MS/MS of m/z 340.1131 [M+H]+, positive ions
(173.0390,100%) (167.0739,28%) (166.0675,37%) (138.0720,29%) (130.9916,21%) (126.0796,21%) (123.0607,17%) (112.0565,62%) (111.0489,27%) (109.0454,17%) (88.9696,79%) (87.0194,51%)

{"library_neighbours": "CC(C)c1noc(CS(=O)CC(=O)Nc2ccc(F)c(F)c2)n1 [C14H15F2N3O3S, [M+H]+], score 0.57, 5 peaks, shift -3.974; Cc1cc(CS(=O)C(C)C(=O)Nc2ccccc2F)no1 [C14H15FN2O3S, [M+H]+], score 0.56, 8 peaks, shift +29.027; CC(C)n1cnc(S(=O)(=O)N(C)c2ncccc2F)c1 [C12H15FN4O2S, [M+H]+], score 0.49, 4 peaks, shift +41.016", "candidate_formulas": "C15H18FN3O3S (+1.6 ppm), C13H20F3N3S2 (+2.2 ppm), C10H19ClFN7OS (+4.1 ppm); 75 CHNOPSFCl formulas within 10 ppm", "formula": "C15H18FN3O3S", "smiles": "CC(C)c1noc(CS(=O)C(C)C(=O)Nc2cccc(F)c2)n1", "instrument": "Bruker timsTOF Pro 2", "collision_energy": "40 eV", "ccs": "170.5"}
